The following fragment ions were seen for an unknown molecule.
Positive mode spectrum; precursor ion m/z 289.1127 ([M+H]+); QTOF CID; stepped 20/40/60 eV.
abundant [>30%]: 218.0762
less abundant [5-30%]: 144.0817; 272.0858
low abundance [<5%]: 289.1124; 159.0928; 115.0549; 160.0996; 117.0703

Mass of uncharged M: 288.1045
Any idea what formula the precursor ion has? C14H17N4OS+
So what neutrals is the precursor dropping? H3N (ammonia) to 272.0858
Which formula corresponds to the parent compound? C14H16N4OS
Calculate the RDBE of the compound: 9
Which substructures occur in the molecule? amide, thioether, benzene ring
Elucidated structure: NC(=O)CCSc1n[nH]c(-c2ccc3c(c2)CCC3)n1
Compound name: 3-{[5-(2,3-dihydro-1H-inden-5-yl)-1H-1,2,4-triazol-3-yl]sulfanyl}propanamide
